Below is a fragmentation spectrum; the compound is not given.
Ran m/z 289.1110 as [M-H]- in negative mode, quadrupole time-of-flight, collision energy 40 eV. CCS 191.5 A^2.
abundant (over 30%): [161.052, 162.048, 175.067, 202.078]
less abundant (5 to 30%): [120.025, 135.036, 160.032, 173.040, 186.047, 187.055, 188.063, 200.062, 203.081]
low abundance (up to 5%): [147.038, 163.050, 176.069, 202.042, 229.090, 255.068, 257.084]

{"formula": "C14H15FN4O2", "smiles": "O=C(OC)N1CCC(Nc2ncnc3ccc(F)cc23)C1"}
